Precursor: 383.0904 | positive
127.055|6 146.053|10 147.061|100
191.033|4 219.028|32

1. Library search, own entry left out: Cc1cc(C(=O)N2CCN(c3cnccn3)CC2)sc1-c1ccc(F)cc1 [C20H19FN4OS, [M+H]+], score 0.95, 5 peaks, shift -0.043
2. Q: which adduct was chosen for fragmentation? [M+H]+
3. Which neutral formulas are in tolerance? C17H19FN2O3S2 (+2.6 ppm), C10H20ClN8O2PS (-6.5 ppm), C10H20F2N2O9S (-6.9 ppm); 185 CHNOPSFCl formulas within 10 ppm
4. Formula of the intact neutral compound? C17H19FN2O3S2
5. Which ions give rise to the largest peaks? 219.028 C12H8FOS+, 191.033 C11H8FS+
6. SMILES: s1c(C(=O)N2CCC(NS(C)(=O)=O)C2)cc(C)c1-c1ccc(F)cc1
7. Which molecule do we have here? N-{1-[5-(4-fluorophenyl)-4-methylthiophene-2-carbonyl]pyrrolidin-3-yl}methanesulfonamide
8. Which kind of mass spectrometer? Bruker timsTOF Pro 2
9. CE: 60 eV
10. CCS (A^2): 190.3
